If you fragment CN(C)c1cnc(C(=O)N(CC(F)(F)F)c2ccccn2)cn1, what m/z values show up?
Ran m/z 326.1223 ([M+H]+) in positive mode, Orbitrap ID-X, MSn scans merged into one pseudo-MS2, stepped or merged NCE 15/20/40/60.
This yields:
picco 42.0339: 0.08 "C2H4N+";
picco 53.0260: 0.07;
picco 54.0338: 0.04;
picco 80.0368: 0.65 "C4H4N2+";
picco 95.0603: 1.00 "C5H7N2+";
picco 140.0819: 0.20;
picco 150.0663: 0.86 "C7H8N3O+";
picco 168.0770: 0.67
